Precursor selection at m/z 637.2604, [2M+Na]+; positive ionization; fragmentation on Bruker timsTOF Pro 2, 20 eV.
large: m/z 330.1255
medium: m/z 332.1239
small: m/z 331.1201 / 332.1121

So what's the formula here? C15H21N3O2S
Which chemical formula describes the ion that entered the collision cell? C30H42N6NaO4S2+
How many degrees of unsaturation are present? 7
